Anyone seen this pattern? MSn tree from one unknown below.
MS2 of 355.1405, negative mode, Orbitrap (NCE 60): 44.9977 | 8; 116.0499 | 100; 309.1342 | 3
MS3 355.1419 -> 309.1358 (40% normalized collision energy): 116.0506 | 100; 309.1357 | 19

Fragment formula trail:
C18H19N4O4- -(CH2O2)-> C17H17N4O2-
adduct: [M+HCOO]-
formula: C17H18N4O2
smiles: O=C(Nc1cnn(CC2CCCO2)c1)c1ccc2[nH]ccc2c1
